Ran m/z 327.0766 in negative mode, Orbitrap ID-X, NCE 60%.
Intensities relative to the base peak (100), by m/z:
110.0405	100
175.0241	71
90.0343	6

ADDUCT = [M-H]-
NEUTRAL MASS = 328.0835
PRECURSOR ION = C15H11F4N2O2-
FRAGMENTS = 110.0405 C6H5FN-, 90.0343 C6H4N-
FORMULA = C15H12F4N2O2
RDBE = 9
GROUPS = methoxy, urea, benzene ring, trifluoromethyl, aryl fluoride
SMILES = N(C(=O)Nc1ccccc1F)c1cc(C(F)(F)F)ccc1OC
